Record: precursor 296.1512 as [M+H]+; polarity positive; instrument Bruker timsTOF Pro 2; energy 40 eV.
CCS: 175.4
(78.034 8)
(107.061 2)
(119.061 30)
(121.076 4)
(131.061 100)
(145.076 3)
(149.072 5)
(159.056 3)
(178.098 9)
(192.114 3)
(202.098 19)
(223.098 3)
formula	C16H17N5O
fragments	178.098 C9H12N3O+, 131.061 C8H7N2+, 119.061 C7H7N2+
smiles	CN(C)C(=O)c1ccnc(NCc2cnc3ccccn23)c1
